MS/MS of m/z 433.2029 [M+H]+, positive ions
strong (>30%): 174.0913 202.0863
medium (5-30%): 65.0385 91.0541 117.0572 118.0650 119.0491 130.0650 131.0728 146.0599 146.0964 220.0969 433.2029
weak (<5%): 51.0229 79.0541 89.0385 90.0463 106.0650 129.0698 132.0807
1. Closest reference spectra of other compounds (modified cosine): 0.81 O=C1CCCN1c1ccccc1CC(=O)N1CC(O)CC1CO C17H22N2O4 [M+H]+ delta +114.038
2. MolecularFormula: C25H25FN4O2
3. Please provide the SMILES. c1c(C(=O)N2CCCn3nc(-c4ccc(F)cc4)cc3C2)ccc(C)c1N1CCCC1=O
4. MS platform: Orbitrap ID-X, MSn scans merged into one pseudo-MS2
5. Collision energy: merged NCE 20/40/45/60
